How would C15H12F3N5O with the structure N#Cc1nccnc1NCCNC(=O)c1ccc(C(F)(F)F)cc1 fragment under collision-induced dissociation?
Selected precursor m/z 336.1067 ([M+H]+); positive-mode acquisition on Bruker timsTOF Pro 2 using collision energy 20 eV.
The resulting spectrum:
125.0714 (102), 147.0667 (64, C7H7N4+), 173.0216 (425, C8H4F3O+), 216.0639 (999, C10H9F3NO+), 318.0962 (46, C15H11F3N5+), 336.1070 (328, C15H13F3N5O+)
CCS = 179.4
